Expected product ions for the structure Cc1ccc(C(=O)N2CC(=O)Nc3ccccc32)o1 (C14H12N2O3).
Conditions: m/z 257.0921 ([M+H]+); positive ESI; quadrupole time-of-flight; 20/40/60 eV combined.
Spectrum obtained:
M/Z:
95.049 109.029 119.061 147.056 183.092 211.087 229.098 257.093
RA:
15.6 100.0 7.9 11.4 4.6 11.6 17.8 7.0
Collision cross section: 154.4
